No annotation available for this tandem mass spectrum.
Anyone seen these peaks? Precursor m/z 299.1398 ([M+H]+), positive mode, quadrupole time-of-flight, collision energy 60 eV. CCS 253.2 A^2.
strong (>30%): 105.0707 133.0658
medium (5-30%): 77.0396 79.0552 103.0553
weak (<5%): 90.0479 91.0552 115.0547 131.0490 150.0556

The [M+H]+ assignment implies a neutral mass of 299.1398 - 1.0073 = 298.1325 Da.
Formula: C17H18N2O3, +2.6 ppm, RDBE 10 (one of 33 candidates at 10 ppm).
Fragment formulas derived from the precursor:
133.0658 C9H9O+, loss of C8H10N2O2
115.0547 C9H7+, loss of C8H12N2O3
105.0707 C8H9+, loss of C9H10N2O3
103.0553 C8H7+, loss of C9H12N2O3
91.0552 C7H7+, loss of C10H12N2O3; benzyl/tropylium
79.0552 C6H7+, loss of C11H12N2O3
77.0396 C6H5+, loss of C11H14N2O3; phenyl
Assigned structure Cc1cc(=O)c(C(=O)NCc2ccc3c(c2)CCO3)cn1C; molecular formula C17H18N2O3.
